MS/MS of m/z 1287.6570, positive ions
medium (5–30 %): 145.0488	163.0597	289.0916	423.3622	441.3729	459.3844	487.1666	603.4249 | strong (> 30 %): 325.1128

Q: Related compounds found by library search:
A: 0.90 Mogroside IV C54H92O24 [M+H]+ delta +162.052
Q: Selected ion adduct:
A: [M+H]+
Q: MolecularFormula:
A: C60H102O29
Q: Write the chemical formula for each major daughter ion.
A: 487.1666 C18H31O15+; 325.1128 C12H21O10+; 163.0597 C6H11O5+
Q: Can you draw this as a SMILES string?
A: C(OC1OC(CO)C(O)C(O)C1O)C1OC(OC(CCC(C)C2CCC3(C)C4CC=C5C(CCC(OC6OC(CO)C(OC7OC(CO)C(O)C(O)C7O)C(O)C6O)C5(C)C)C4(C)C(O)CC23C)C(C)(C)O)C(OC2OC(CO)C(O)C(O)C2O)C(O)C1O
Q: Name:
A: Isomogroside V
Q: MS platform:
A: Orbitrap ID-X
Q: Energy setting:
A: NCE 15%
